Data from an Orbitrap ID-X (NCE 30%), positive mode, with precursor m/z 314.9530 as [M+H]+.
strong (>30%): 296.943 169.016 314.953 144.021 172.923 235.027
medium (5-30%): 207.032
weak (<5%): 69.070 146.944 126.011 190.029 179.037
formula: C11H8BrClN2O2
fragments: 296.943 C11H7BrClN2O+, 235.027 C11H8ClN2O2+, 207.032 C10H8ClN2O+, 172.923 C5H2BrO2+, 169.016 C7H6ClN2O+
smiles: Cc1nc(NC(=O)c2ccc(Br)o2)ccc1Cl
name: 5-bromo-N-(5-chloro-6-methyl-2-pyridinyl)-2-furamide
